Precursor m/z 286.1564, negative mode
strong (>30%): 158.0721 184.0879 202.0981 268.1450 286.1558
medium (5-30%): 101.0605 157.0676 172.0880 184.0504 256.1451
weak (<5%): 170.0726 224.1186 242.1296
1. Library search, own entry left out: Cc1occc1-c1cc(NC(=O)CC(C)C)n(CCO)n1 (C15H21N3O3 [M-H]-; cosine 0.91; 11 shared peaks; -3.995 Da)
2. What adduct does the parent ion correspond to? [M-H]-
3. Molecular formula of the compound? C16H21N3O2
4. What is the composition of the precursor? C16H20N3O2-
5. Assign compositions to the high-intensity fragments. 268.1450 C16H18N3O-, 256.1451 C15H18N3O-, 202.0981 C11H12N3O-, 184.0879 C11H10N3-, 184.0504 C10H6N3O-, 172.0880 C10H10N3-, 170.0726 C10H8N3-, 158.0721 C9H8N3-
6. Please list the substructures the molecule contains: amide; alcohol; benzene ring; pyrazole
7. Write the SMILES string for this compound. CC(C)CC(=O)Nc1cc(-c2ccccc2)nn1CCO
8. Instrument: Bruker timsTOF Pro 2
9. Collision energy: 20/40/60 eV combined
10. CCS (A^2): 175.0
